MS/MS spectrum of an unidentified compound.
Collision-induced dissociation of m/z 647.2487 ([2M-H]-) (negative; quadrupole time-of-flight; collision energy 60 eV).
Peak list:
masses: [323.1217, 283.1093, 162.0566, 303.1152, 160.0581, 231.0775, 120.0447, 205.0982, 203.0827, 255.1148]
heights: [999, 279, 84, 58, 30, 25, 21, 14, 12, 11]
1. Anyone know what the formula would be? C16H18F2N2O3
2. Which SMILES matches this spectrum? O=C(c1cccc(O)c1)N1CCN(C(=O)C2CC2C(F)F)CC1
3. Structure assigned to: 3-{4-[(1S,2S)-2-(difluoromethyl)cyclopropanecarbonyl]piperazine-1-carbonyl}phenol
